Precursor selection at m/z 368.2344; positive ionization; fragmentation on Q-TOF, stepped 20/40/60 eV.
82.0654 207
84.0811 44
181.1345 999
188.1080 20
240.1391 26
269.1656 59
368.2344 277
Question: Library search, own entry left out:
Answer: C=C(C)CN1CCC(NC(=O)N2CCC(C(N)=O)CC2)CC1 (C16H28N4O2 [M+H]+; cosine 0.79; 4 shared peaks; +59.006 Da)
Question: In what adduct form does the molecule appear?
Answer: [M+H]+
Question: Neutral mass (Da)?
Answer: 367.2260
Question: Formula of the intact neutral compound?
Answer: C22H29N3O2
Question: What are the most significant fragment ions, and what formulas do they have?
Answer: 269.1656 C17H21N2O+; 181.1345 C10H17N2O+; 84.0811 C5H10N+; 82.0654 C5H8N+
Question: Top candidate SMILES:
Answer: CC(C)c1oc(C2CCCN2CC(=O)NCC2CC2)nc1-c1ccccc1
